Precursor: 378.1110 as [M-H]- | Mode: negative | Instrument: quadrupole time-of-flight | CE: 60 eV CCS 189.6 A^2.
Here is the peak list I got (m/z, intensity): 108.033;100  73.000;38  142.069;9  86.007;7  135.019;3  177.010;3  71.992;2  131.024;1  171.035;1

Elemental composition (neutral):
C15H20F3N3O3S
Which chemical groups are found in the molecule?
urea, pyridine, trifluoromethyl
Compound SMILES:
CC1(C)CCN(C(=O)Nc2ccc(OCC(F)(F)F)nc2)CCS1=O
